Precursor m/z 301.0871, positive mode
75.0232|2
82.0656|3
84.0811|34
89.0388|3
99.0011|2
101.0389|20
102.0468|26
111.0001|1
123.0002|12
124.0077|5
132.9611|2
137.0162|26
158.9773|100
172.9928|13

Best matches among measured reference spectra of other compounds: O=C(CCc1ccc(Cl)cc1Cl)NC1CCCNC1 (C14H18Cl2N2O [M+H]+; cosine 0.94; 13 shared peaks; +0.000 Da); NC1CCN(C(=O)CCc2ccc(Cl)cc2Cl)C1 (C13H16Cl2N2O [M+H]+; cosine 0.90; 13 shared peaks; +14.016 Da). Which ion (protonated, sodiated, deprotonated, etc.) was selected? [M+H]+. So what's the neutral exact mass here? 300.0796. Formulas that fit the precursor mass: C14H18Cl2N2O (+0.7 ppm), C12H22ClFOS2 (+4.5 ppm), C18H14F2S (+4.7 ppm), C11H22FO2PS2 (+5.1 ppm), C9H12N6O6 (-6.7 ppm); 56 CHNOPSFCl formulas within 10 ppm. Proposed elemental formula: C14H18Cl2N2O. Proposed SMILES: Clc1ccc(CCC(=O)N2CCCC2CN)c(Cl)c1. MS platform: Bruker timsTOF Pro 2. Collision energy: 60 eV. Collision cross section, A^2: 162.2.
